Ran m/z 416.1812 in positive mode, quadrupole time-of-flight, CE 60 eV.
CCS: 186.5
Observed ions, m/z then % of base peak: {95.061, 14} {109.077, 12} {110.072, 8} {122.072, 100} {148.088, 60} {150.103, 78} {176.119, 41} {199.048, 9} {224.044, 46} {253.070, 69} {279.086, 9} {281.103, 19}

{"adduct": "[M+H]+", "formula": "C20H20F3N7", "smiles": "Cc1ccc(N2CCCN(c3cc(C(F)(F)F)nc(-c4ccccn4)n3)CC2)nn1"}
